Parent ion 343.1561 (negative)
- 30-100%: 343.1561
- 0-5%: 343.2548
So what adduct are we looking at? [M-H]-
Write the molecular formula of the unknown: C21H20N4O
Instrument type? Orbitrap ID-X
Which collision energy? 20% (normalized)
